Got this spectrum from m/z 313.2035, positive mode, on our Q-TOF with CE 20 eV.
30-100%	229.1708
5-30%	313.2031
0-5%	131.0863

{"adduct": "[M+H]+", "neutral_mass": "312.1950", "formula": "C18H24N4O", "groups": "tertiary amine, benzene ring, piperazine", "smiles": "Cc1noc(C2CN(CC3CCc4ccccc43)CCN2C)n1"}
